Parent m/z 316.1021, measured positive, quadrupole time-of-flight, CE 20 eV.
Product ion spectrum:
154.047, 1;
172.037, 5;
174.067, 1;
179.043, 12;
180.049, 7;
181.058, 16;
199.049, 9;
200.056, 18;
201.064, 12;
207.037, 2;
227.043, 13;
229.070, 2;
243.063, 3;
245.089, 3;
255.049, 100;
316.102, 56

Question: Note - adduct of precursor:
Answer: [M+H]+
Question: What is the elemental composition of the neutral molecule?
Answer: C12H12F3N5O2
Question: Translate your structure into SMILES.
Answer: CCONC(=O)Nc1cn(-c2ccccc2C(F)(F)F)nn1
